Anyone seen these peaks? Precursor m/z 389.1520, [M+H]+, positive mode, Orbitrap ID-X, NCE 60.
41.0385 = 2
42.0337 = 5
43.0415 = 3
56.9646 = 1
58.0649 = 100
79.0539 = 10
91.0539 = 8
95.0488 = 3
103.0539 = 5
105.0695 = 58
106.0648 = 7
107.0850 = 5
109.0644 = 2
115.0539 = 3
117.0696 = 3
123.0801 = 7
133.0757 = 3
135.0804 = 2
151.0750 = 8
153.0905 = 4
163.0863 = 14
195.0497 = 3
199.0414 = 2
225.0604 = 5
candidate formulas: C13H19ClF2N10 (-0.9 ppm), C20H24N2O4S (-2.5 ppm), C18H18F2N6O2 (-3.1 ppm), C28H20O2 (-4.1 ppm); 67 CHNOPSFCl formulas within 5 ppm
formula: C20H24N2O4S
diagnostic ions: 91.0539 = benzyl/tropylium
smiles: COc1c(C)cc(S(=O)(=O)Nc2ccc(CC(=O)NC3CC3)cc2)cc1C
